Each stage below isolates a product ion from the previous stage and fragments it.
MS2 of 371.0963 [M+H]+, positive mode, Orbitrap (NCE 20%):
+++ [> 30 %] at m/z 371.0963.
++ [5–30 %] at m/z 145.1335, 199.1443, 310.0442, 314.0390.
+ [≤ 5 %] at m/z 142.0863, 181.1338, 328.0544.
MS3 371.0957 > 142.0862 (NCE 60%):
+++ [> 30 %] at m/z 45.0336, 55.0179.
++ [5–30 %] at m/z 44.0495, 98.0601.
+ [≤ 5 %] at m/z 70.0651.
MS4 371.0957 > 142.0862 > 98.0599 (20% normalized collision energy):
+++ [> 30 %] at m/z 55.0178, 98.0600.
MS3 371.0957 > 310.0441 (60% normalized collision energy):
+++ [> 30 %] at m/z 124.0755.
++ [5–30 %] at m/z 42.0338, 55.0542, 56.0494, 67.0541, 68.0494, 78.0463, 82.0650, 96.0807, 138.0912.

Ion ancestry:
C16H24BrN2O3+ -(C9H12BrNO)-> C7H12NO2+ -(C2H4O)-> C5H8NO+
C16H24BrN2O3+ -(C2H7NO)-> C14H17BrNO2+
{"formula": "C16H23BrN2O3", "smiles": "CC1CN(C(=O)CCOc2ccccc2Br)CCN1CCO"}
